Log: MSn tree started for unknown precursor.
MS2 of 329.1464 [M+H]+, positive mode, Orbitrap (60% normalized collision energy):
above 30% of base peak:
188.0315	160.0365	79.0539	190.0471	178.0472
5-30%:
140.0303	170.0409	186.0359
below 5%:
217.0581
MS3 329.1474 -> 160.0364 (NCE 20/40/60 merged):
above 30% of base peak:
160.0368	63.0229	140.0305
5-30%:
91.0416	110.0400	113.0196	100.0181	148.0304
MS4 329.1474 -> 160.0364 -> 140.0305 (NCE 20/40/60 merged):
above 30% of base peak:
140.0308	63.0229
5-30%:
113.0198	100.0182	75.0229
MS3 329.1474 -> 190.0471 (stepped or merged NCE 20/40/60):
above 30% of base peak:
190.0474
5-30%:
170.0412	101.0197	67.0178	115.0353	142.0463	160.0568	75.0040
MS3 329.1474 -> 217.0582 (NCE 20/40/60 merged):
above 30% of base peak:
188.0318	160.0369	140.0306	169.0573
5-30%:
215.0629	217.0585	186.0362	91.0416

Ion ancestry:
C16H20F3N2O2+ -(C9H15NO2)-> C7H5F3N+ -(FH)-> C7H4F2N+
C16H20F3N2O2+ -(C8H13NO)-> C8H7F3NO+
C16H20F3N2O2+ -(C7H12O)-> C9H8F3N2O+
Question: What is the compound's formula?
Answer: C16H19F3N2O2
Question: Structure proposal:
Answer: Cc1nc(C(F)(F)F)ccc1C(=O)N1CCC(O)C12CCCC2
